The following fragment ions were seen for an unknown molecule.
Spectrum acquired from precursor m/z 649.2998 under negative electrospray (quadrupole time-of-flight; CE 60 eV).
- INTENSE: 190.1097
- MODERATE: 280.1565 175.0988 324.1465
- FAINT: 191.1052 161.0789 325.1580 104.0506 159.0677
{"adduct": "[2M-H]-", "formula": "C17H19N5O2", "smiles": "CC(C)(C)c1nnc2ccc(NCc3ccc(C(=O)O)cc3)nn12", "name": "4-[({3-tert-butyl-[1,2,4]triazolo[4,3-b]pyridazin-6-yl}amino)methyl]benzoic acid"}
